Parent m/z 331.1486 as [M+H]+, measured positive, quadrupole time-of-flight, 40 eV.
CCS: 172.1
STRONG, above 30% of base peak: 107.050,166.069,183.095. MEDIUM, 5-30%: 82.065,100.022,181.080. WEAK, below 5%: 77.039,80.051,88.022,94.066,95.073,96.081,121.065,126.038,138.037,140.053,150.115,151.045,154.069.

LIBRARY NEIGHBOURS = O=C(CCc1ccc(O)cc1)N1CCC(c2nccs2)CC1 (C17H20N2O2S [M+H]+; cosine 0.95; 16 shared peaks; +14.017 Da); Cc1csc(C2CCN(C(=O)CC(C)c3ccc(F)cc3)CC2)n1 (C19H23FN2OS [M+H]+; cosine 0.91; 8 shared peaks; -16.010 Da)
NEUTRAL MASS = 330.1402
CANDIDATE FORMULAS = C16H27O3PS (-1.6 ppm), C18H22N2O2S (+3.4 ppm), C10H26N4O4S2 (+5.4 ppm); 57 CHNOPSFCl formulas within 10 ppm
FORMULA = C18H22N2O2S
PRECURSOR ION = C18H23N2O2S+
FRAGMENTS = 183.095 C9H15N2S+; 166.069 C9H12NS+; 107.050 C7H7O+
SMILES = C1CN(C(=O)CCc2ccc(O)cc2)CCC1c1ncc(C)s1
NAME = 3-(4-hydroxyphenyl)-1-[4-(5-methyl-1,3-thiazol-2-yl)piperidin-1-yl]propan-1-one
